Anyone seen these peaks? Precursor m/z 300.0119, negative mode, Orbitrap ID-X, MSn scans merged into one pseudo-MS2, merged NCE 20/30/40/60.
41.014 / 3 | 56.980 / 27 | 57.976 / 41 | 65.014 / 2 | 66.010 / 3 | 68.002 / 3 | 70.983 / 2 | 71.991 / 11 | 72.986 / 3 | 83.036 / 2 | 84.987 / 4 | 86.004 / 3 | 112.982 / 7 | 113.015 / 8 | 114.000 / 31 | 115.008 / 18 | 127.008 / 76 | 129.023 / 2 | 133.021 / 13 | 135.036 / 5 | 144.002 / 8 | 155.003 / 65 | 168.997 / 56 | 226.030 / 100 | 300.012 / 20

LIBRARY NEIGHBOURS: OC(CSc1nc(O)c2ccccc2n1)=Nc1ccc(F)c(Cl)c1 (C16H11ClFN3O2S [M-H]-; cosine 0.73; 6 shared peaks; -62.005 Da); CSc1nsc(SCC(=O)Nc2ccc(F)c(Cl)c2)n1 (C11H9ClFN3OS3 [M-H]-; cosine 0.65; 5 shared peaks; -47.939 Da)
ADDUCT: [M-H]-
FORMULA: C10H9ClFN5OS
FRAGMENTS: 155.003 C4H3N4OS-, 144.002 C6H4ClFN-, 127.008 C3H3N4S-, 114.000 C2H2N4S-, 84.987 C2HN2S-, 71.991 C2H2NS-, 57.976 CNS-, 56.980 C2HS-
SMILES: c1c(NC(=O)CSc2n[nH]c(N)n2)ccc(F)c1Cl
